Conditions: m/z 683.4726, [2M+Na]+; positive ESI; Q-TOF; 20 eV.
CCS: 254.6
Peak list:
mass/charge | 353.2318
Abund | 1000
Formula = C19H30N4O
Precursor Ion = C38H60N8NaO2+
Fragments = 353.2318 C19H30N4NaO+
Rdbe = 7
